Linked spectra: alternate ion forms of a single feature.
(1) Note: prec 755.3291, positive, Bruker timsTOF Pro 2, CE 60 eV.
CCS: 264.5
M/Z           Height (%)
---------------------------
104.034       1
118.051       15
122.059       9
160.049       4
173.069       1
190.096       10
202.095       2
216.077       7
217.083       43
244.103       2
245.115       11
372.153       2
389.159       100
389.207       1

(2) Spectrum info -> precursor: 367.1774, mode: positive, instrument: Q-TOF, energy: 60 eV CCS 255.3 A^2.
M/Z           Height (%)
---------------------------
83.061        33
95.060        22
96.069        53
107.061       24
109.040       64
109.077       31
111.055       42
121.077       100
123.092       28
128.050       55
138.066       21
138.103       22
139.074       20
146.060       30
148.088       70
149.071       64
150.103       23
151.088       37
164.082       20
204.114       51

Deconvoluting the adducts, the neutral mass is 366.1699 from 755.3291 as [2M+Na]+; 366.1701 from 367.1774 as [M+H]+.
formula: C20H22N4O3
fragments: from the [2M+Na]+ precursor, 389.159 C20H22N4NaO3+, 190.096 C8H13N3NaO+, 160.049 C6H7N3NaO+, 122.059 C5H9NNaO+
smiles: CC(Oc1cnc2ccccc2c1)C(=O)NC1CCOC1c1nccn1C
